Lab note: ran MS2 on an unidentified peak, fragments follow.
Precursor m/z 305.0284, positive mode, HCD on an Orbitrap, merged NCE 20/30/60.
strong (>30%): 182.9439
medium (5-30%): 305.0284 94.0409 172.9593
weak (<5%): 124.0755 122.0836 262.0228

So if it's [M+H-H2O]+, the molecule itself is 305.0284 + 17.0033 = 322.0317 Da.
The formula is C14H15BrN2O2 (0.0 ppm, RDBE 8).
Breaking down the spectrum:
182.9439 C7H4BrO+, loss of C7H10N2
94.0409 C6H6O+, loss of C8H8BrN2
Fragment-to-structure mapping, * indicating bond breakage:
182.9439 *C(=O)c1ccccc1Br
Verdict: Cn1cccc1C(O)CNC(=O)c1ccccc1Br (formula C14H15BrN2O2).
